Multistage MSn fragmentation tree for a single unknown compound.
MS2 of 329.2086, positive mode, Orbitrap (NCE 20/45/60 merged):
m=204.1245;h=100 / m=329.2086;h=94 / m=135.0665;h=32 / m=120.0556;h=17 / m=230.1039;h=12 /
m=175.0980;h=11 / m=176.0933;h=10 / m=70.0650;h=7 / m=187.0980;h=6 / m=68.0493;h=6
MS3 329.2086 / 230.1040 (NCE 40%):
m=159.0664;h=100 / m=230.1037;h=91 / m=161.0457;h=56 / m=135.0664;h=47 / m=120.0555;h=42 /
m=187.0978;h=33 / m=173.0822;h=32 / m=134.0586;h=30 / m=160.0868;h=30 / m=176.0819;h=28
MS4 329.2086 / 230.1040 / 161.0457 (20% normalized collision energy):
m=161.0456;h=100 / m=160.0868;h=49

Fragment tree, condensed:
C17H25N6O+, minus C6H13N gives C11H12N5O+
What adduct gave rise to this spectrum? [M+H]+. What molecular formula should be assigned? C17H24N6O. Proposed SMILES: CC1CCCC1NC(=O)N1CCC(Nc2ccc3nccn3n2)C1.
